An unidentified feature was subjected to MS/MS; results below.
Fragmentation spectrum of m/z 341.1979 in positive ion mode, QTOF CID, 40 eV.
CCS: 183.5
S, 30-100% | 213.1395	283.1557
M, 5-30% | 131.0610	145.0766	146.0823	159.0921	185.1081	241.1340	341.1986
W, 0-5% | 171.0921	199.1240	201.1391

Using [M+H]+, the arithmetic 341.1979 - 1.0073 gives 340.1906 Da for M.
Accurate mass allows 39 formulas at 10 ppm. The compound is C19H24N4O2 (+2.1 ppm, 10 rings plus double bonds).
Working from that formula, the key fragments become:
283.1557 C16H19N4O+, loss of C3H6O
213.1395 C14H17N2+, loss of C5H8N2O2
201.1391 C13H17N2+, loss of C6H8N2O2
199.1240 C13H15N2+, loss of C6H10N2O2
185.1081 C12H13N2+, loss of C7H12N2O2
171.0921 C11H11N2+, loss of C8H14N2O2
159.0921 C10H11N2+, loss of C9H14N2O2
145.0766 C9H9N2+, loss of C10H16N2O2
131.0610 C8H7N2+, loss of C11H18N2O2
Fragments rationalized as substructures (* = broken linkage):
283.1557 *c1noc(Cn2c(C3CCCCC3)nc3ccccc32)n1
213.1395 *Cn1c(C2CCCCC2)nc2ccccc21
201.1391 *n1c(C2CCCCC2)nc2ccccc21
199.1240 *n1c(C2CCCCC2)nc2ccccc21
Output: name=2-cyclohexyl-1-{[3-(2-methoxyethyl)-1,2,4-oxadiazol-5-yl]methyl}-1H-1,3-benzodiazole; formula=C19H24N4O2; smiles=c1(C2CCCCC2)nc2ccccc2n1Cc1nc(CCOC)no1
Other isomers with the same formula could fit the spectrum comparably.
